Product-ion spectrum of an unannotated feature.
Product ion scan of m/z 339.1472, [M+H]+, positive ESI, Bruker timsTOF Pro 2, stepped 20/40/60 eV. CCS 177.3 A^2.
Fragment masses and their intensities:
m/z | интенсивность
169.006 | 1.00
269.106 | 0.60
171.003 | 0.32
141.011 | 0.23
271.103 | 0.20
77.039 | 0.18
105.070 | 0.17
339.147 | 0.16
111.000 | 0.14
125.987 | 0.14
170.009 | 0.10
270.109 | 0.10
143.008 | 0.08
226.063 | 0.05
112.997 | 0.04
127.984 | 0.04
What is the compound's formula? C17H23ClN2O3
Molecular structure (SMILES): COc1cc(C(=O)N2CCCN(C(=O)C(C)C)CC2)ccc1Cl
